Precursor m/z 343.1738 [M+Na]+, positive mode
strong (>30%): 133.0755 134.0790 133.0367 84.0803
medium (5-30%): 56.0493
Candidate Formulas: C16H24N4O3 (-0.8 ppm), C10H25N8O2P (+2.4 ppm), C9H21FN10O2 (+4.0 ppm), C13H25FN4O4 (-4.4 ppm); 11 CHNOPSFCl formulas within 5 ppm
Formula: C16H24N4O3
Precursor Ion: C16H24N4NaO3+
Groups: urea; piperidine; pyrimidine
Smiles: Cc1cnc(OC2CCN(C(=O)NCC3CCCO3)CC2)nc1
Instrument: Orbitrap ID-X
Collision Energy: NCE 60%
